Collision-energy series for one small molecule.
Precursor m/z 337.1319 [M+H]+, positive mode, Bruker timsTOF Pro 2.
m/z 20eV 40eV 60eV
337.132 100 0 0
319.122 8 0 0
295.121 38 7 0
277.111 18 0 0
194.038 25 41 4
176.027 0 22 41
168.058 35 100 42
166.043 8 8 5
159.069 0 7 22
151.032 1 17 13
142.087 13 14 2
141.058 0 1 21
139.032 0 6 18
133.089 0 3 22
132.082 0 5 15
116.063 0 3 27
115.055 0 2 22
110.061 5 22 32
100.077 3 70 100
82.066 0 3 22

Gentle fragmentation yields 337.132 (C17H22ClN2O3+) as the main ion, while stronger fragmentation makes 100.077 (C5H10NO+) the main ion.
Dominant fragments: 295.121 C15H20ClN2O2+, 277.111 C15H18ClN2O+, 194.038 C10H9ClNO+, 176.027 C10H7ClN+, 168.058 C9H11ClN+, 151.032 C9H8Cl+, 142.087 C7H12NO2+, 141.058 C10H7N+
Proposed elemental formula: C17H21ClN2O3
Predicted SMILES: CC(=O)N1CCCC(O)(C(=O)N2CCc3cc(Cl)ccc3C2)C1
